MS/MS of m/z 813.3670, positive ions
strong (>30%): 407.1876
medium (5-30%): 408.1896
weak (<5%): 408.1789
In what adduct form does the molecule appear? [2M+H]+
Neutral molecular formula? C23H23FN4O2
Instrument: Bruker timsTOF Pro 2
Energy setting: 40 eV
Collision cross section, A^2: 265.3
